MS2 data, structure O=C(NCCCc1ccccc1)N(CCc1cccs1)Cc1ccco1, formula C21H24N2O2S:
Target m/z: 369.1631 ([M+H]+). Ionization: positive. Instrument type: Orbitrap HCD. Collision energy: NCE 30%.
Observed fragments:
n	Peak m/z	Abundance	annotation
1	81.033	65	C5H5O+
2	84.080	10	C5H10N+
3	110.060	15	C6H8NO+
4	111.026	64	C6H7S+
5	140.052	100	C7H10NS+
6	166.032	5	C8H8NOS+
7	191.052	11	C11H11OS+
8	301.137	6	C17H21N2OS+
